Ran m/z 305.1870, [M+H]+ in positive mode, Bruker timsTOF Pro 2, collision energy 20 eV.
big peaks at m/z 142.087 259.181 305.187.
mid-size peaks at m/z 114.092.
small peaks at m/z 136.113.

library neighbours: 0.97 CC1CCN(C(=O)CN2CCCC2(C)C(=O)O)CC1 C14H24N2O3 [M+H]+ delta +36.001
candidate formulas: C17H24N2O3 (+3.4 ppm), C17H24F4 (-5.6 ppm), C12H25ClN6O (+6.2 ppm), C14H28N2O3S (-7.7 ppm), C22H24O (-9.8 ppm); 17 CHNOPSFCl formulas within 10 ppm
formula: C17H24N2O3
neutral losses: CH2O2 (formic acid (or H2O + CO)) to 259.181
smiles: O=C(O)C1(C)CCCN1CC(=O)N(c1ccccc1)C(C)C
